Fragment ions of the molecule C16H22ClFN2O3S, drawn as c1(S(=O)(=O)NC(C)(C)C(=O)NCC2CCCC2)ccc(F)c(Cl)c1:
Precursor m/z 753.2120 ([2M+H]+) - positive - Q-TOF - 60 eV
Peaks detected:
140.1441 100 C9H18N+, 100.1130 21 C6H14N+, 168.1412 18 C10H18NO+, 88.0758 17 C4H10NO+, 83.0859 9 C6H11+
CCS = 273.6
